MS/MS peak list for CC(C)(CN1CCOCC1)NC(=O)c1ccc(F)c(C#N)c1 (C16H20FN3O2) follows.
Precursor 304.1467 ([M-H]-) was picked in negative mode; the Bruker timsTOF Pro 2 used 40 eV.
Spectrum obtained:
120.025 100 C7H3FN-
100.020 64
74.004 9
CCS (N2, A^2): 173.2
